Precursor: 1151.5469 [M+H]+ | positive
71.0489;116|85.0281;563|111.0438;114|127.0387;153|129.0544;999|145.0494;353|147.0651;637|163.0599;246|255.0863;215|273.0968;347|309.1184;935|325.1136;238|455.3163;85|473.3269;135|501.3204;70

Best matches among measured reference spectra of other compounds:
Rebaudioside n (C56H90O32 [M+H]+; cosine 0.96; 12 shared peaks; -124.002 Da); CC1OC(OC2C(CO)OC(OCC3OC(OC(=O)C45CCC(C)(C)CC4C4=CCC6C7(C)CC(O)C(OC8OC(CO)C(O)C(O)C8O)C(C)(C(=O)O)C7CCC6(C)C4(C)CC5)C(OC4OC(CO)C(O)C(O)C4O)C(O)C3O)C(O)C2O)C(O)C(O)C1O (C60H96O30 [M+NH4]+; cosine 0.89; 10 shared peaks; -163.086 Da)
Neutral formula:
C54H86O26
Translate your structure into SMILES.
CC1OC(OC2C(CO)OC(OCC3OC(OC(=O)C45CCC6(C)C(=CCC7C8(C)CC(O)C(O)C(C)(C(=O)O)C8CCC76C)C4CC(C)(C)CC5O)C(OC4OC(CO)C(O)C(O)C4O)C(O)C3O)C(O)C2O)C(O)C(O)C1O
Instrument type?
Orbitrap ID-X
Which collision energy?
NCE 20
